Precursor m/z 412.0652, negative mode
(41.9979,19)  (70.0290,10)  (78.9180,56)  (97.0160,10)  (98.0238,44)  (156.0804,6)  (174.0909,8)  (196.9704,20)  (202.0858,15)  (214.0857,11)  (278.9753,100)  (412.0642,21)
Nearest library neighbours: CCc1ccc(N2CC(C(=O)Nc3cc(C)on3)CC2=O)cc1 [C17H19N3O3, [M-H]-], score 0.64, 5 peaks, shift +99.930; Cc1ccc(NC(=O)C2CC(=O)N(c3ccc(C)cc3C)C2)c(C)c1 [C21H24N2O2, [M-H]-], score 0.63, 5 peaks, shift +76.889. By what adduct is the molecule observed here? [M-H]-. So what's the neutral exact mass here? 413.0739. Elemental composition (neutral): C20H20BrN3O2. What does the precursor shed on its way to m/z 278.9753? C9H11N. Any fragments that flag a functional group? 78.9180 = bromide; 41.9979 = cyanate. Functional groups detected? amide; lactam; benzene ring; aryl bromide. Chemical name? N'-[(E)-(4-bromophenyl)methylidene]-1-(2,4-dimethylphenyl)-5-oxopyrrolidine-3-carbohydrazide. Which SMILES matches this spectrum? Cc1ccc(N2CC(C(=O)NN=Cc3ccc(Br)cc3)CC2=O)c(C)c1. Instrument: Orbitrap ID-X. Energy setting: stepped or merged NCE 20/30/60.
